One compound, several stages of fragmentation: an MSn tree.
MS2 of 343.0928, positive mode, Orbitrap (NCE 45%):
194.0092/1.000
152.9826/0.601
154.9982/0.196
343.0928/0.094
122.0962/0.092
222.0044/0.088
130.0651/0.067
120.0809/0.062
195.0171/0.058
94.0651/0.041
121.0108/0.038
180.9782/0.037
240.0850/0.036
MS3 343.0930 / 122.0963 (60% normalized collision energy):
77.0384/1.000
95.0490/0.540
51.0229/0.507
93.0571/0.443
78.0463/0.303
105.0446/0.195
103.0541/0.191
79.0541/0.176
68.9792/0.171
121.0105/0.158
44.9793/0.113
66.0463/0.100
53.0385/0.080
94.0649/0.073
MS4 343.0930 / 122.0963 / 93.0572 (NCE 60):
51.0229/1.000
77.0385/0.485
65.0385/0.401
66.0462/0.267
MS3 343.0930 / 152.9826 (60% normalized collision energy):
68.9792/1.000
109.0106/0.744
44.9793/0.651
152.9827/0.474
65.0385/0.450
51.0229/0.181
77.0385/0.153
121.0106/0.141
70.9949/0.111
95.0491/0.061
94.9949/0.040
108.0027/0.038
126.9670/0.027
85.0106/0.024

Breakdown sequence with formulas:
C18H19N2OS2+, minus C10H7NOS2 gives C8H12N+, minus C2H5 gives C6H7N+
{"adduct": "[M+H]+", "formula": "C18H18N2OS2", "smiles": "CCc1ccccc1NC(=O)Cc1sc(C)nc1-c1cccs1"}
